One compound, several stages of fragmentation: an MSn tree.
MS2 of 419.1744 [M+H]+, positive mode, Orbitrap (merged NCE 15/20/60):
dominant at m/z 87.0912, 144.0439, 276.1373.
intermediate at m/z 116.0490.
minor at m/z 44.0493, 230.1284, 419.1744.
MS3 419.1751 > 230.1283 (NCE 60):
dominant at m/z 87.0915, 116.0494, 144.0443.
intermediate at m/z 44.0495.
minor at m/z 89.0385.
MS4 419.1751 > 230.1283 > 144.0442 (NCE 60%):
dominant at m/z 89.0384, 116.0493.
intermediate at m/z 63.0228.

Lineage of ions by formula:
C20H27N4O4S+ -(C7H11NO3S)-> C13H16N3O+ -(C4H10N2)-> C9H6NO+
FORMULA: C20H26N4O4S
SMILES: COC(=O)C(CCSC)NC(=O)N1CCN(C(=O)c2c[nH]c3ccccc23)CC1
